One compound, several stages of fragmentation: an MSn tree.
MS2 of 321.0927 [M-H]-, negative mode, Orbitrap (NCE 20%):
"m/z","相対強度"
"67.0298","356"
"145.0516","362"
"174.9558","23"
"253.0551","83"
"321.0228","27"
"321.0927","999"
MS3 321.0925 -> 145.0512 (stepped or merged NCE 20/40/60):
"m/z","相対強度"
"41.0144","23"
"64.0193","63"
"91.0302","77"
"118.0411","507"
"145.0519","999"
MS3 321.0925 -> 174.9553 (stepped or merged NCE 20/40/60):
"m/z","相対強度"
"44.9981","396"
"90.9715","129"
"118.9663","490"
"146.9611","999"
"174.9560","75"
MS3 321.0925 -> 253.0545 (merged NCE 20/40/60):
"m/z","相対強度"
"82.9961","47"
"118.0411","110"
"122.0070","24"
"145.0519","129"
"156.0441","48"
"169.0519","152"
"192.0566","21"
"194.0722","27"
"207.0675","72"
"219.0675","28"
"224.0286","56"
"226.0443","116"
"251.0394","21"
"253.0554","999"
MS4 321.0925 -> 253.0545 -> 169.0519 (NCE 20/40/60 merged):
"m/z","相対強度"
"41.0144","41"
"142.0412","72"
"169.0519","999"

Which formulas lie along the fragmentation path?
C16H13N6S- -(C9H8N2S)-> C7H5N4-
C16H13N6S- -(C3H4N2)-> C13H9N4S- -(C4H4S)-> C9H5N4-
Formula	C16H14N6S
Smiles	c1cnc2ncnc(NCC(c3ccsc3)n3cccn3)c2c1
